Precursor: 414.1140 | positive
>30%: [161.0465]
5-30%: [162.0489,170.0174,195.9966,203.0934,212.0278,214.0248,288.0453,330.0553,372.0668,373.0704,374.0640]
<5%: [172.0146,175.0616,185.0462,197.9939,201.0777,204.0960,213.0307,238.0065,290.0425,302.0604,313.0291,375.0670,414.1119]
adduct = [M+H]+
formula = C20H17ClFN5O2
fragments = 372.0668 C17H12ClFN5O2+; 330.0553 C15H10ClFN5O+; 212.0278 C10H8ClFNO+; 195.9966 C9H4ClFNO+; 170.0174 C8H6ClFN+
smiles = Cc1onc(-c2c(F)cccc2Cl)c1C(=O)Nc1cnc2c(cnn2C(C)C)c1
instrument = Bruker timsTOF Pro 2
collision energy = 40 eV
ccs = 199.1
